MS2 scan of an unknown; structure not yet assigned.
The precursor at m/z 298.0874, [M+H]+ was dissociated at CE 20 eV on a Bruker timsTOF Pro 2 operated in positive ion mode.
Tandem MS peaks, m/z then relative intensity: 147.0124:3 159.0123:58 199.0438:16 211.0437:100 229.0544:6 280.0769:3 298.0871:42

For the [M+H]+ case the neutral comes to 298.0874 - 1.0073 = 297.0801 Da.
Elemental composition C12H13ClFN5O (+2.9 ppm, RDBE 8), picked from 43 formulas within 10 ppm.
Going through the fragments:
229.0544 C10H11ClFN2O+, loss of C2H3N3
211.0437 C10H9ClFN2+, loss of C2H5N3O
199.0438 C9H9ClFN2+, loss of C3H5N3O
159.0123 C6H5ClFN2+, loss of C6H9N3O
147.0124 C5H5ClFN2+, loss of C7H9N3O
Product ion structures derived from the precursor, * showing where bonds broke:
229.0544 *CC1(O)CCN(c2ncc(Cl)cc2F)C1
211.0437 *CC1(*)CCN(c2ncc(Cl)cc2F)C1
199.0438 *C1(*)CCN(c2ncc(Cl)cc2F)C1
147.0124 *N(*)c1ncc(Cl)cc1F
On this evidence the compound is 1-(5-chloro-3-fluoropyridin-2-yl)-3-[(1H-1,2,3-triazol-1-yl)methyl]pyrrolidin-3-ol (C12H13ClFN5O), SMILES OC1(Cn2ccnn2)CCN(c2ncc(Cl)cc2F)C1.
